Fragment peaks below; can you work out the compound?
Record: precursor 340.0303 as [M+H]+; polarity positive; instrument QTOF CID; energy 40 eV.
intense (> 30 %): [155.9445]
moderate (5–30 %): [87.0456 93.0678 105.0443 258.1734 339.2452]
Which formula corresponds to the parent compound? C13H14BrN3O3. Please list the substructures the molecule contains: pyridine, aryl bromide. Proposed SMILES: CCOC1(c2nnc(-c3ccncc3Br)o2)CCOC1. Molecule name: 3-bromo-4-[5-(3-ethoxyoxolan-3-yl)-1,3,4-oxadiazol-2-yl]pyridine.
